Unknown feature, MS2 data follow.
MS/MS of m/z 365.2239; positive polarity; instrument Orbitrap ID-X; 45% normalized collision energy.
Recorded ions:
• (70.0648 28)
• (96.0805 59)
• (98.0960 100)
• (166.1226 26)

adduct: [M+H]+
formula: C20H29FN2O3
smiles: COC(C)(C(=O)NC1CCN(CC2CCOC2)CC1)c1ccccc1F
name: 2-(2-fluorophenyl)-2-methoxy-N-{1-[(oxolan-3-yl)methyl]piperidin-4-yl}propanamide
